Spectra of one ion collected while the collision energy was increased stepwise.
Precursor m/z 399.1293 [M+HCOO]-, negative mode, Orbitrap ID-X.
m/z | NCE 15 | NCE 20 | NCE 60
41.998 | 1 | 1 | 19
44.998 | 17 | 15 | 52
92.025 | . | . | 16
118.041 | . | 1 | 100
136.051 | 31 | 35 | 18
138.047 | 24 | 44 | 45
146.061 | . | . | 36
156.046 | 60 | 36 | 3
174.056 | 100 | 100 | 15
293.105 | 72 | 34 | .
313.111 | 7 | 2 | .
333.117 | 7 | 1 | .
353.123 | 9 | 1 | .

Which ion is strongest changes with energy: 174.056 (C10H8NO2-) at the low end, 118.041 (C6H4N3-) at the high end.
1. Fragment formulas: 293.105 C16H13N4O2-; 174.056 C10H8NO2-; 156.046 C10H6NO-; 146.061 C9H8NO-; 138.047 C6H5FN3-; 136.051 C6H6N3O-; 118.041 C6H4N3-; 92.025 C4H2N3-
2. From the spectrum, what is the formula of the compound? C16H17F3N4O2
3. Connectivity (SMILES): O=C(NCc1nccn1CC(F)(F)F)NC1c2ccccc2CC1O
